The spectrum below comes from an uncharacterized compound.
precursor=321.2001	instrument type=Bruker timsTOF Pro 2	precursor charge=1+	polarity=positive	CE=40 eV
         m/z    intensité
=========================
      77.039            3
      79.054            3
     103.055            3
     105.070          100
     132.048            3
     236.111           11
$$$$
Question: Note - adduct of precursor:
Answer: [M+H]+
Question: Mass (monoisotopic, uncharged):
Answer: 320.1922
Question: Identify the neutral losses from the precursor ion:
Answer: C5H11N (piperidine) to 236.111
Question: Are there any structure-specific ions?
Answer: 77.039 = phenyl
Question: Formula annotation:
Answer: C18H28N2OS
Question: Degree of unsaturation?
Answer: 6
Question: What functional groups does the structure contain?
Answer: amide, tertiary amine, thioether, benzene ring, piperidine
Question: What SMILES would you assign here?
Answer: Cc1ccc(CSCC(=O)NCCCN2CCCCC2)cc1
